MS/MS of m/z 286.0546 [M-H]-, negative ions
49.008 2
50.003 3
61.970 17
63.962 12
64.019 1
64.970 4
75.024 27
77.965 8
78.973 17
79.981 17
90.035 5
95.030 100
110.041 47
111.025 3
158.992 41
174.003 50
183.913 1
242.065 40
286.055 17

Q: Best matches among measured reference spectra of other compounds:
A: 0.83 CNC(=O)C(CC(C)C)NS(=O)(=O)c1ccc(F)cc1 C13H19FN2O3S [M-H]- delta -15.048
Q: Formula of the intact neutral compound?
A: C12H14FNO4S
Q: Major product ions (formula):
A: 174.003 C6H5FNO2S-, 158.992 C6H4FO2S-, 95.030 C6H4F-
Q: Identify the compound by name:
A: 1-[(4-fluorophenyl)sulfonyl]-4-piperidinecarboxylic acid
Q: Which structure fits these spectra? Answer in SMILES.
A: O=S(=O)(c1ccc(F)cc1)N1CCC(C(=O)O)CC1
Q: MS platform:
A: Orbitrap ID-X, MSn scans merged into one pseudo-MS2
Q: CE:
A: NCE 20/30/40/60 merged
